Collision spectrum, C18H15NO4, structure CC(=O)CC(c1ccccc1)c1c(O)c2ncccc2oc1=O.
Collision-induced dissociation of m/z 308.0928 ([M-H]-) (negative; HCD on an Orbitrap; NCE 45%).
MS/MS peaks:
57.034 <0.188> C3H5O-, 83.013 <0.103>, 94.029 <0.022>, 118.029 <0.327> C7H4NO-, 157.065 <0.040>, 162.019 <1.000> C8H4NO3-, 207.068 <0.033>, 222.091 <0.030> C15H12NO-, 224.071 <0.096> C14H10NO2-, 251.058 <0.668> C15H9NO3-, 262.087 <0.022> C17H12NO2-, 308.092 <0.035> C18H14NO4-
